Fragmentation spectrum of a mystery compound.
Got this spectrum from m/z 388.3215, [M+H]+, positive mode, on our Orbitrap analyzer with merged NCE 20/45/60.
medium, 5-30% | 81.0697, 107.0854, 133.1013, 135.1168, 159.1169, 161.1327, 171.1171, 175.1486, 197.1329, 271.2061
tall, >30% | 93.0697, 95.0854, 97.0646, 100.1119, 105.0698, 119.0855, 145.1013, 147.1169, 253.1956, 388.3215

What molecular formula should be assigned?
C25H41NO2
Which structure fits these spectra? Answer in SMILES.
CCN(CC)CCOC1CCC2(C)C(=CCC3C4CCC(=O)C4(C)CCC32)C1
